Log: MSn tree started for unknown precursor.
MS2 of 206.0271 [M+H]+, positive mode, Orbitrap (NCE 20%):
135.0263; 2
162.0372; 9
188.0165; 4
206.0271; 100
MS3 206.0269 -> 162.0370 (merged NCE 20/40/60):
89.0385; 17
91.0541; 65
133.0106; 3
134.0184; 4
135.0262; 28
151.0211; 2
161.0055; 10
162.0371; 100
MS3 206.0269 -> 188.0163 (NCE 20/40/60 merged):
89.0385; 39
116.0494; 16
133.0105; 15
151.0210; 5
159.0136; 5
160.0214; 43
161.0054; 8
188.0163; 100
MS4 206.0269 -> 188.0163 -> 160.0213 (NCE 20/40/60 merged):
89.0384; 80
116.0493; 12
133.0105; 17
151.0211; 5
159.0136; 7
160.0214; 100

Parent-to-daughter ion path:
C10H8NO2S+ -(CO2)-> C9H8NS+
C10H8NO2S+ -(H2O)-> C10H6NOS+ -(CO)-> C9H6NS+
Formula: C10H7NO2S
Smiles: O=C(O)c1cccc(-c2cscn2)c1
Name: 3-(1,3-thiazol-4-yl)benzoic acid
